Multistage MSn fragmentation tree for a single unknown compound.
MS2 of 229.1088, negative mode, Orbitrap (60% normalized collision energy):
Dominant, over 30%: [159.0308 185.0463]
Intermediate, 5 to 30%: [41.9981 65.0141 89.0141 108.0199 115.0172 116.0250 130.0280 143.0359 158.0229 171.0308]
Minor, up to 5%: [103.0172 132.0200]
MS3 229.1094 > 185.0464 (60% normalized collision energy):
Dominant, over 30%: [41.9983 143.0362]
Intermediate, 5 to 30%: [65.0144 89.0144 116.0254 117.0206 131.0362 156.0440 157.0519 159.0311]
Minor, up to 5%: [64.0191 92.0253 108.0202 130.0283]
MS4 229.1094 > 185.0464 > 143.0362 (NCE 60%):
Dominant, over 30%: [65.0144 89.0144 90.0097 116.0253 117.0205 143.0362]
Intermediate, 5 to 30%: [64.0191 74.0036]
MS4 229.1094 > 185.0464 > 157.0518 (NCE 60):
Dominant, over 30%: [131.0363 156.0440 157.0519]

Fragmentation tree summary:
C12H13N4O- -(C3H8)-> C9H5N4O- -(C2H2O)-> C7H3N4-
C12H13N4O- -(C3H8)-> C9H5N4O- -(CO)-> C8H5N4-
ADDUCT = [M-H]-
FORMULA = C12H14N4O
CLASS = Imidazopyrazines
NAME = Tirasemtiv
SMILES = C(C)C(CC)n1c(=O)[nH]c2ncc(C#C)nc21
